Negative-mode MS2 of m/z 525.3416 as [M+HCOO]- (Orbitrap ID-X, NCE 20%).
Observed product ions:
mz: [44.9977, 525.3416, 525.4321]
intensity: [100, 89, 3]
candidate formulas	C24H50ClFN4S (+1.1 ppm), C28H48O6 (-3.5 ppm), C24H44F4N4O (-3.6 ppm); 27 CHNOPSFCl formulas within 5 ppm
formula	C28H48O6
precursor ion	C29H49O8-
fragments	44.9977 CHO2-
np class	Terpenoids > Steroids
smiles	CC(C)C(C)C(O)C(O)C(C)C1CCC2C3COC(=O)C4CC(O)C(O)CC4(C)C3CCC12C
